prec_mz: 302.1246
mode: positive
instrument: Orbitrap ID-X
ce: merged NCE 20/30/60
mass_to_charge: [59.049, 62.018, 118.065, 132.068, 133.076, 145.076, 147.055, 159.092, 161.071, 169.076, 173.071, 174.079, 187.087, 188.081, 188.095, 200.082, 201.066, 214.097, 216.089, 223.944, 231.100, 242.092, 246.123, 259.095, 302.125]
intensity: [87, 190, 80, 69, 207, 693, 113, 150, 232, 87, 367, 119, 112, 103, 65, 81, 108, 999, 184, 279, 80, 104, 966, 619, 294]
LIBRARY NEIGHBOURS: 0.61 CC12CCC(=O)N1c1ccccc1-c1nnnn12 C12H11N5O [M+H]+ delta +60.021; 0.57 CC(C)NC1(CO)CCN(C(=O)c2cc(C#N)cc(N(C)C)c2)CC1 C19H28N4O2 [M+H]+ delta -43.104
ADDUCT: [M+H]+
NEUTRAL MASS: 301.1175
CANDIDATE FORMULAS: C14H15N5O3 (-0.6 ppm), C9H16ClN9O (+2.3 ppm), C9H18F3N5OS (-3.6 ppm), C8H21Cl2N7O (-3.8 ppm); 17 CHNOPSFCl formulas within 5 ppm
FORMULA: C14H15N5O3
FRAGMENTS: 59.049 C3H7O+
NAME: N-(2-METHOXYETHYL)-7-METHYL-4-OXO-4H,5H-[1,2,3]TRIAZOLO[1,5-A]QUINOXALINE-3-CARBOXAMIDE
SMILES: COCCNC(=O)c1nnn2c1c(=O)[nH]c1cc(C)ccc12
